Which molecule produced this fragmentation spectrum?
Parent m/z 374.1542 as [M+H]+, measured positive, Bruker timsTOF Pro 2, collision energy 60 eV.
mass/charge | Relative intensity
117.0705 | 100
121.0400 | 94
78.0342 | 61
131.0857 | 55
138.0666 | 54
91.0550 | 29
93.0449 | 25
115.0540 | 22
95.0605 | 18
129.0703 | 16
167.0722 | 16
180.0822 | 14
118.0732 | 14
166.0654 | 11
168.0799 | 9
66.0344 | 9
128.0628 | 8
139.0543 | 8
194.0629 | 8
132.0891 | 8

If [M+H]+ is correct, the neutral compound is 374.1542 - 1.0073 = 373.1469 Da.
Candidate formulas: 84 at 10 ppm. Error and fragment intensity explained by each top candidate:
C14H18F3N7O2 -1.3 ppm, 98%
C17H17F2N7O +1.8 ppm, 100%
C19H23N3O3S +2.4 ppm, 100%
C15H22F2N5O2P -2.7 ppm, 98%
C11H19N9O6 +2.9 ppm, 97%
On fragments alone C19H23N3O3S and C17H17F2N7O are a draw. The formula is C19H23N3O3S (+2.4 ppm, RDBE 10).
Explained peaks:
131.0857 C10H11+, loss of C9H13N3O3S
121.0400 C6H5N2O+, loss of C13H19NO2S
117.0705 C9H9+, loss of C10H15N3O3S
91.0550 C7H7+, loss of C12H17N3O3S; benzyl/tropylium
78.0342 C5H4N+, loss of C14H20N2O3S
Fragment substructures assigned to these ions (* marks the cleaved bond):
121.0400 *NC(=O)c1ccnc(*)c1
91.0550 *Cc1ccccc1*
78.0342 *c1ccnc(*)c1
It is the C19H23N3O3S compound drawn as CC1(C)CCc2ccccc2C(NC(=O)c2ccnc(S(N)(=O)=O)c2)C1.
